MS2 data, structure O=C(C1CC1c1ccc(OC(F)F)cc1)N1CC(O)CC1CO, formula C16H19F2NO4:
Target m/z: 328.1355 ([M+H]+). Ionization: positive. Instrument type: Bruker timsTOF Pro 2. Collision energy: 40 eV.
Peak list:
| m/z | rel. int. |
|---|---|
| 80.0501 | 22 |
| 82.0659 | 122 |
| 100.0763 | 393 |
| 105.0710 | 32 |
| 115.0548 | 761 |
| 118.0867 | 498 |
| 133.0653 | 325 |
| 135.0610 | 84 |
| 142.0423 | 20 |
| 143.0495 | 819 |
| 145.0452 | 46 |
| 161.0601 | 999 |
| 163.0564 | 81 |
| 171.0485 | 253 |
| 183.0622 | 113 |
| 191.0510 | 247 |
| 193.0471 | 98 |
| 211.0571 | 193 |
| 221.0533 | 66 |
| 310.1263 | 33 |
